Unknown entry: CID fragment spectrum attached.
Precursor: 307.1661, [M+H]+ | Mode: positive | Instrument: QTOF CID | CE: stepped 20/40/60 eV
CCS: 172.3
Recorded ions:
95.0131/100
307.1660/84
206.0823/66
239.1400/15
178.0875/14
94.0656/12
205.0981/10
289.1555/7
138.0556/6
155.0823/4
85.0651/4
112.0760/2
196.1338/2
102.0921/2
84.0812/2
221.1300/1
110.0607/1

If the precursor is [M+H]+, then M = 307.1661 - 1.0073 = 306.1588 Da.
Got 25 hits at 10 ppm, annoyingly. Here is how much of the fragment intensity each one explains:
C9H22N8O2S +0.6 ppm, 100%
C16H22N2O4 +2.8 ppm, 100%
C10H23N6O3P +6.2 ppm, 94%
C9H19FN8O3 +7.9 ppm, 100%
C11H20F2N6O2 -9.0 ppm, 55%
Fragment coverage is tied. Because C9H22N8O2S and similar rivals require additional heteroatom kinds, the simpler C16H22N2O4 is chosen (+2.8 ppm; RDBE 7).
Sub-formulas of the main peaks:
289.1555 C16H21N2O3+, loss of water (H2O)
239.1400 C12H19N2O3+, loss of C4H4O
206.0823 C11H12NO3+, loss of C5H11NO
205.0981 C11H13N2O2+, loss of C5H10O2
178.0875 C10H12NO2+, loss of C6H11NO2
155.0823 C7H11N2O2+, loss of C9H12O2
138.0556 C7H8NO2+, loss of C9H15NO2
95.0131 C5H3O2+, loss of C11H20N2O2
94.0656 C6H8N+, loss of C10H15NO4
Observed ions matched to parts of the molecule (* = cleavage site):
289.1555 *CCCC(*)CNC(=O)C1CCCN(C(=O)c2ccco2)C1
239.1400 *C(=O)N1CCCC(C(=O)NCC2CCCO2)C1
206.0823 *C(=O)C1CCCN(C(=O)c2ccco2)C1
178.0875 *C1CCCN(C(=O)c2ccco2)C1
Best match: 1-(furan-2-carbonyl)-N-[(oxolan-2-yl)methyl]piperidine-3-carboxamide (C16H22N2O4), SMILES C1CC(C(=O)NCC2CCCO2)CN(C(=O)c2ccco2)C1
